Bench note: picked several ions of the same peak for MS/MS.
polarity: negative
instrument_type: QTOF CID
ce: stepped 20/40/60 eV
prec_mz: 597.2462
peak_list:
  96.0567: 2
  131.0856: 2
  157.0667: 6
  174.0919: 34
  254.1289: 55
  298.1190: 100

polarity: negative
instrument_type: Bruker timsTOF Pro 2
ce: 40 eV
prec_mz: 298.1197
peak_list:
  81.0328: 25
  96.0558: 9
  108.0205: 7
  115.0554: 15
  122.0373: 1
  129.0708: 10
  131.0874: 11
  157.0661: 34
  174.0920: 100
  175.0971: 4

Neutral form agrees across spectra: 299.1267 from 597.2462 as [2M-H]-; 299.1270 from 298.1197 as [M-H]-.
- Top-ranked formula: C16H17N3O3
- Fragmentation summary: from the [2M-H]- precursor, 298.1190 C16H16N3O3-, 254.1289 C15H16N3O-, 174.0919 C11H12NO-, 157.0667 C11H9O-
- Give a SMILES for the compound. Cc1ccccc1C1CC1C(=O)Nc1ccn(CC(=O)O)n1
